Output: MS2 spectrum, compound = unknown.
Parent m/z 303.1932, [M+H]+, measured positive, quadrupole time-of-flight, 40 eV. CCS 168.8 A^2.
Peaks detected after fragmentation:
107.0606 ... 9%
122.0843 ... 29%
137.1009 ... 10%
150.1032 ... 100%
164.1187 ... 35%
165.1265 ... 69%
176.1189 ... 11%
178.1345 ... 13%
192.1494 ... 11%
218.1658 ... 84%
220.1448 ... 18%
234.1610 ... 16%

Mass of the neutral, [M+H]+ basis: 303.1932 - 1.0073 = 302.1859 Da
Only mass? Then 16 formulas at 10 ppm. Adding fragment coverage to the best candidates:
C15H22N6O +1.4 ppm, 98%
C12H23FN6O2 -2.4 ppm, 90%
C13H27N4O2P -4.1 ppm, 65%
Of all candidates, C15H22N6O explains the product ions best (+1.4 ppm, RDBE 8).
Which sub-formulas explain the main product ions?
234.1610 C13H20N3O+, loss of C2H3N3
220.1448 C12H18N3O+, loss of C3H5N3
218.1658 C13H20N3+, loss of C2H3N3O
192.1494 C11H18N3+, loss of C4H5N3O
178.1345 C10H16N3+, loss of C5H7N3O
176.1189 C10H14N3+, loss of C5H9N3O
164.1187 C9H14N3+, loss of C6H9N3O
150.1032 C8H12N3+, loss of C7H11N3O
122.0843 C7H10N2+, loss of C8H13N4O
Assigned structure C1CCC(O)(Cn2ccnn2)CN1c1cc(CC)nc(C)n1; molecular formula C15H22N6O.
